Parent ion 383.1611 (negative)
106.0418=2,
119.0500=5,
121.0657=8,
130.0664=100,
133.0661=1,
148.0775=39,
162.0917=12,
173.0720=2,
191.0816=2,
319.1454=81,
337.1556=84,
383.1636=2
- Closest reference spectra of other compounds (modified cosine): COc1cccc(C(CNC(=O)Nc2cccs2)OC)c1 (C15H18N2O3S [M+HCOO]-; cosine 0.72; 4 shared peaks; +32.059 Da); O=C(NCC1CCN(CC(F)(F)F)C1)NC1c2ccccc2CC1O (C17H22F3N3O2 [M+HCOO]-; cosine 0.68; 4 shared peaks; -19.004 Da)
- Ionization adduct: [M+HCOO]-
- Empirical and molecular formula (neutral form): C20H22N2O3
- What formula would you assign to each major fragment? 337.1556 C20H21N2O3-, 319.1454 C20H19N2O2-, 162.0917 C10H12NO-, 148.0775 C9H10NO-, 130.0664 C9H8N-
- What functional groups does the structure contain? alcohol; urea; benzene ring
- Name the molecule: 1-[1-(2,3-dihydro-1-benzofuran-3-yl)ethyl]-3-[(1R,2S)-2-hydroxy-2,3-dihydro-1H-inden-1-yl]urea
- Identify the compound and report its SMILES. CC(NC(=O)NC1c2ccccc2CC1O)C1COc2ccccc21
- Instrument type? Bruker timsTOF Pro 2
- Collision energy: stepped 20/40/60 eV
- CCS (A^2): 194.7
